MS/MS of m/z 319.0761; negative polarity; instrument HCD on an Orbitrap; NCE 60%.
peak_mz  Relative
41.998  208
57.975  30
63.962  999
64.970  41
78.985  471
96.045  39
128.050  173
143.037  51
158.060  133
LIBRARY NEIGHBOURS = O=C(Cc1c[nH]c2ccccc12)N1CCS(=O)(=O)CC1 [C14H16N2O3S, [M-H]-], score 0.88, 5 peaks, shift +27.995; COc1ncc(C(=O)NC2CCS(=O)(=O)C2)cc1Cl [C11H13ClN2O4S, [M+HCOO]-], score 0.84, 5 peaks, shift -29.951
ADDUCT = [M-H]-
NEUTRAL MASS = 320.0831
FORMULA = C15H16N2O4S
SMILES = C1CC(NC(=O)c2ccnc3ccc(OC)cc23)CS1(=O)=O
